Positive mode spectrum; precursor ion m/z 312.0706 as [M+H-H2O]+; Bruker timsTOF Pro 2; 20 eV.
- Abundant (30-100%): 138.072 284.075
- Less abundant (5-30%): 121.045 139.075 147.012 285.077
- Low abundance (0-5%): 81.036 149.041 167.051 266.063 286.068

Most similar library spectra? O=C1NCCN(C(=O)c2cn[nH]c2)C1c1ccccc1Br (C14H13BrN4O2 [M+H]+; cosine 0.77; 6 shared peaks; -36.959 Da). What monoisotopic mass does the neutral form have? 329.0733. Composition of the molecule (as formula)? C14H16FNO5S. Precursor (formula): C14H15FNO4S+. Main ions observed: 284.075 C13H15FNO3S+; 138.072 C8H9FN+; 121.045 C8H6F+. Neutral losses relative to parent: CO (carbon monoxide) to 284.075. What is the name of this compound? 3-[(1,1-dioxo-1lambda6-thiolan-2-yl)formamido]-2-(4-fluorophenyl)propanoic acid. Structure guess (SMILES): O=C(O)C(CNC(=O)C1CCCS1(=O)=O)c1ccc(F)cc1.
